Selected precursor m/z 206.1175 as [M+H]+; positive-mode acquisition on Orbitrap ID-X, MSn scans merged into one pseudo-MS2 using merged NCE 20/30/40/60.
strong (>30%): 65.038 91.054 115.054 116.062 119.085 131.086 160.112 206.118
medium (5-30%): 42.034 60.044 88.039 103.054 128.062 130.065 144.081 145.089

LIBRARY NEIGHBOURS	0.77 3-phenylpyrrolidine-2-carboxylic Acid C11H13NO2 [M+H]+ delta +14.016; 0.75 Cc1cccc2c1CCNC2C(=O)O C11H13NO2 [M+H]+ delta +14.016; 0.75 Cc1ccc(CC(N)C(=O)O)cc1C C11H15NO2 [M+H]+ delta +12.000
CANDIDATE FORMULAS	C12H15NO2 (-0.3 ppm), C5H15N7S (-3.6 ppm), C7H16ClN5 (+3.9 ppm)
FORMULA	C12H15NO2
DIAGNOSTIC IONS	91.054 = benzyl/tropylium
SMILES	Cc1cccc2c1CCN(CC(=O)O)C2
